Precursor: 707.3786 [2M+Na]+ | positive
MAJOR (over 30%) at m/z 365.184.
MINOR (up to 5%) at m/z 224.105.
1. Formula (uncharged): C20H26N2O3
2. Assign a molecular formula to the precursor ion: C40H52N4NaO6+
3. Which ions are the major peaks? 365.184 C20H26N2NaO3+
4. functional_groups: methoxy, urea, benzene ring
5. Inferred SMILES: COc1ccc2cc(CN(C)C(=O)NC(C)C3CCCO3)ccc2c1
6. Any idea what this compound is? 1-[(6-methoxynaphthalen-2-yl)methyl]-1-methyl-3-[1-(oxolan-2-yl)ethyl]urea
7. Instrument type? Bruker timsTOF Pro 2
8. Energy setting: 40 eV
9. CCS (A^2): 263.7
